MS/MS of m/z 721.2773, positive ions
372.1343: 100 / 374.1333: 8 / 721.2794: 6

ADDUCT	[2M+Na]+
FORMULA	C15H22F3N3OS
PRECURSOR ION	C30H44F6N6NaO2S2+
INSTRUMENT	Bruker timsTOF Pro 2
COLLISION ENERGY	20 eV
CCS	266.9
